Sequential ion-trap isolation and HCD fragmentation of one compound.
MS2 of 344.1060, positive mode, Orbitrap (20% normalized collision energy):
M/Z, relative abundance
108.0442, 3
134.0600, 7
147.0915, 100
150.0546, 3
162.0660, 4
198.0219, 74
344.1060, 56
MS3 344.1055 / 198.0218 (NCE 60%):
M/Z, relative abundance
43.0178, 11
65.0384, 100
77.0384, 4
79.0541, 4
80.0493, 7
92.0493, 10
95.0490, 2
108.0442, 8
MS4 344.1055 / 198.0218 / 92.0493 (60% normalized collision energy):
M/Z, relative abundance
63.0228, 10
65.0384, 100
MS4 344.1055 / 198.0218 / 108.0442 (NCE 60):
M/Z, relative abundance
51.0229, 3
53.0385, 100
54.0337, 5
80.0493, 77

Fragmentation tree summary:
C17H18N3O3S+, minus C9H10N2 gives C8H8NO3S+, minus C2H2O3S gives C6H6N+
Question: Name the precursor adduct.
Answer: [M+H]+
Question: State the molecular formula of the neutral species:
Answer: C17H17N3O3S
Question: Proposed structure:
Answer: CC(=O)Nc1ccc(S(=O)(=O)n2cnc3cc(C)c(C)cc32)cc1
